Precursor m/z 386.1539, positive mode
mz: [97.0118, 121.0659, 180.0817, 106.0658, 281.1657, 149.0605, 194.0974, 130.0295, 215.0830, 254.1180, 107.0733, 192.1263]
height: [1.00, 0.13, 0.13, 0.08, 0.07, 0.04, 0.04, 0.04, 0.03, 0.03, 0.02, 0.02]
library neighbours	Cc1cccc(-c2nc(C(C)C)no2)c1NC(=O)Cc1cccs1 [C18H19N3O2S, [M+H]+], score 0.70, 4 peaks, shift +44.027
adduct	[M+H]+
candidate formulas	C15H26F2NO6P (+0.1 ppm), C20H23N3O3S (+1.6 ppm), C16H22F2N5O2P (-3.4 ppm), C12H28ClN7OS2 (-4.9 ppm); 103 CHNOPSFCl formulas within 10 ppm
formula	C20H23N3O3S
rdbe	11
smiles	CCCn1nc(C(=O)N(CCOC)Cc2cccs2)c2ccccc2c1=O
instrument	Bruker timsTOF Pro 2
collision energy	40 eV
ccs	272.5
